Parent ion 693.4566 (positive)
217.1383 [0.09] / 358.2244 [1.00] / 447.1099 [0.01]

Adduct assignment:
[2M+Na]+
Which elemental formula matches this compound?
C17H29N5O2
Instrument:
Bruker timsTOF Pro 2
Which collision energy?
60 eV
